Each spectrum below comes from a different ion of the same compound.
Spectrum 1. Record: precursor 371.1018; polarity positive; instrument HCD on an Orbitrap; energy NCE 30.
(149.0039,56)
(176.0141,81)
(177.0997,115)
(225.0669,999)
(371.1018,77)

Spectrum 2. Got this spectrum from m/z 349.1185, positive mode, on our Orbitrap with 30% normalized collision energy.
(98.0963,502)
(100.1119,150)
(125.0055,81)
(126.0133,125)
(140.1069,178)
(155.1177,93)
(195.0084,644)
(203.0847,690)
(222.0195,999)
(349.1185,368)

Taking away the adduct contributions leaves 348.1126 from 371.1018 as [M+Na]+; 348.1112 from 349.1185 as [M+H]+.
- What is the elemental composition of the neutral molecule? C15H19F3N2O2S
- Exercise: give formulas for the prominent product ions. from the [M+Na]+ precursor, 225.0669 C8H14N2NaO2S+; 176.0141 C7H7NNaOS+
- Structure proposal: C1CCCCN(C(=O)CN=S(=O)(c2ccccc2)C(F)(F)F)C1
